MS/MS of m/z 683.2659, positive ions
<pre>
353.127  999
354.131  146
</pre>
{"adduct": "[2M+Na]+", "formula": "C18H19FN2O3", "fragments": "353.127 C18H19FN2NaO3+", "instrument": "Bruker timsTOF Pro 2", "collision_energy": "20 eV", "ccs": "250.0"}
